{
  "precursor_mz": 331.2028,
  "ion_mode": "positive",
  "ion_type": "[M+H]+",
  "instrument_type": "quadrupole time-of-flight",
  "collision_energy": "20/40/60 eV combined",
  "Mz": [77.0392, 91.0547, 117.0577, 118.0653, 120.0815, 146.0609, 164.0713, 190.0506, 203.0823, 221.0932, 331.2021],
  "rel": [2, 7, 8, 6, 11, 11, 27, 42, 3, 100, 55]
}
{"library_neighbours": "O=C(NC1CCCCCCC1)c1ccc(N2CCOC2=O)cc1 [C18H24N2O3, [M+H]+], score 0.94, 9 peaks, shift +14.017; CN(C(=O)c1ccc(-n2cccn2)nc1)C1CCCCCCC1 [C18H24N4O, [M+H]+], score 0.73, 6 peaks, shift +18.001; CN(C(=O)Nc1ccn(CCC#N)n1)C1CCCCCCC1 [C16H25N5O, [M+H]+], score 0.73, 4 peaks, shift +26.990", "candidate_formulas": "C17H31O4P (-1.4 ppm), C19H26N2O3 (+3.6 ppm), C14H26F4N2O2 (+7.5 ppm); 26 CHNOPSFCl formulas within 10 ppm", "formula": "C19H26N2O3", "diagnostic_ions": "77.0392 = phenyl", "smiles": "CN(C(=O)c1ccc(N2CCOC2=O)cc1)C1CCCCCCC1"}
